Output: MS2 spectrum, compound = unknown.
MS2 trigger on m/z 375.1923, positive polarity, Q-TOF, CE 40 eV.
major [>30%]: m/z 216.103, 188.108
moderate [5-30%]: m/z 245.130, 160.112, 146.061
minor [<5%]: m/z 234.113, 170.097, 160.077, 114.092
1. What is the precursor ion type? [M+H]+
2. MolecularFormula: C20H26N2O5
3. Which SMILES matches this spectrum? C1COCCC1N(CC(=O)O)C(=O)C1CCN(c2ccc(C)c(C)c2)C1=O
